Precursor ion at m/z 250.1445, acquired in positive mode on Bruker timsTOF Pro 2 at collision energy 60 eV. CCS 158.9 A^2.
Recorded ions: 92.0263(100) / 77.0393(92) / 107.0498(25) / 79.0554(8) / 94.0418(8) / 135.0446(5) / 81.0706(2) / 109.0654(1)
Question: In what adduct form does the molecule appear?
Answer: [M+H]+
Question: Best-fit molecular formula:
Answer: C14H19NO3
Question: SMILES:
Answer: COc1cccc(C(=O)NC2CCCC2CO)c1
